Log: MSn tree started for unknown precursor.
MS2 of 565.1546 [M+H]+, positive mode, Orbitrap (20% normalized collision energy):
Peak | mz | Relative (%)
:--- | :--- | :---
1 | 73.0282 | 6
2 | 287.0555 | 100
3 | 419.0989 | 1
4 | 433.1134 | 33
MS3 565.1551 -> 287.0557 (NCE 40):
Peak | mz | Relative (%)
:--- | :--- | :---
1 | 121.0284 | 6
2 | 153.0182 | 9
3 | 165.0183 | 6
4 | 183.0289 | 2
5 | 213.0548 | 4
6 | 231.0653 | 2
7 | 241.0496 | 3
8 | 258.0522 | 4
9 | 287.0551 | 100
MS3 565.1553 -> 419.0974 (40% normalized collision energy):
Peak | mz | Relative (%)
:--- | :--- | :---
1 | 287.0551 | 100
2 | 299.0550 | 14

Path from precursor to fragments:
C26H29O14+ -(C11H18O8)-> C15H11O6+
C26H29O14+ -(C6H10O4)-> C20H19O10+
Which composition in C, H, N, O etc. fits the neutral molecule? C26H28O14
Chemical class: Flavonoid glycosides
Structure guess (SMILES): CC1OC(Oc2cc(O)c3c(=O)c(OC4OCC(O)C(O)C4O)c(-c4ccc(O)cc4)oc3c2)C(O)C(O)C1O
What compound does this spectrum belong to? Kaenpferol 3-xyloside 7-rhamnoside
Name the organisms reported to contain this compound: Vicia faba, Lotus tenuis, Lotus hirsutus, Lotus edulis
